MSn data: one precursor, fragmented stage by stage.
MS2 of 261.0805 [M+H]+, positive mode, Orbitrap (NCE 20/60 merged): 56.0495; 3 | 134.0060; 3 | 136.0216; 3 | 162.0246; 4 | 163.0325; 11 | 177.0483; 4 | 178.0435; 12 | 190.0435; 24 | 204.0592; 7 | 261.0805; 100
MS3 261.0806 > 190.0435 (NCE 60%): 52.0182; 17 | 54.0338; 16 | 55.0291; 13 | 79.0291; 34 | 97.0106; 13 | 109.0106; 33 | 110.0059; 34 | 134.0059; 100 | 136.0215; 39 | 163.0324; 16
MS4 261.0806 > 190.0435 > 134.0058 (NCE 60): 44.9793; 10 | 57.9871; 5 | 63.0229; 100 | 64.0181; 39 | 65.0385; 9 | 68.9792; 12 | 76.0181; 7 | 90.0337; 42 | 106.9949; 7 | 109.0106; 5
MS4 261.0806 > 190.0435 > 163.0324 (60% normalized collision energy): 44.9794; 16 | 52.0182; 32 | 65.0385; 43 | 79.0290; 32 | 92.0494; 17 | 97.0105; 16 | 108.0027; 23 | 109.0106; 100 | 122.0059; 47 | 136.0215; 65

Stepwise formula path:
C12H13N4OS+ -(C3H5NO)-> C9H8N3S+ -(C2H4N2)-> C7H4NS+
C12H13N4OS+ -(C3H5NO)-> C9H8N3S+ -(CHN)-> C8H7N2S+
Elemental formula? C12H12N4OS. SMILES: O=C1CN(c2cc(-c3cccs3)ncn2)CCN1.
